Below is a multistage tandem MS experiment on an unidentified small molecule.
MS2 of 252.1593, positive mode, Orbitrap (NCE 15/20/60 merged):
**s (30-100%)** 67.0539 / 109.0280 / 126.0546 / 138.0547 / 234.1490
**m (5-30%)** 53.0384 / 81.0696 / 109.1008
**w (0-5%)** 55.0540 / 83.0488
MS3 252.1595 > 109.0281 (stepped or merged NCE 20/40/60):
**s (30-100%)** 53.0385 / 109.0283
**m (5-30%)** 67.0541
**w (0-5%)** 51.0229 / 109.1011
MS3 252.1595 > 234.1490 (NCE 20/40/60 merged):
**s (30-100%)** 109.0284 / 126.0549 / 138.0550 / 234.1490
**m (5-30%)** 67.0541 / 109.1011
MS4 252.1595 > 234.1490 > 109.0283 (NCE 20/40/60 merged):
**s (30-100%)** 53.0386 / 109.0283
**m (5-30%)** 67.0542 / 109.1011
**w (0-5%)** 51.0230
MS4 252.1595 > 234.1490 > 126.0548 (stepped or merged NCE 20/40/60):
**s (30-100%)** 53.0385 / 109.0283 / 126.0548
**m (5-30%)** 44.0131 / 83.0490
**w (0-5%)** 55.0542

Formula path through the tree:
C14H22NO3+ -(C8H17NO)-> C6H5O2+
C14H22NO3+ -(H2O)-> C14H20NO2+ -(C8H15N)-> C6H5O2+
C14H22NO3+ -(H2O)-> C14H20NO2+ -(C8H12)-> C6H8NO2+
Which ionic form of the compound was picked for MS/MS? [M+H]+. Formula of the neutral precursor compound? C14H21NO3. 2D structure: C1CCCC(O)(CNC(=O)c2ccc(C)o2)CC1.
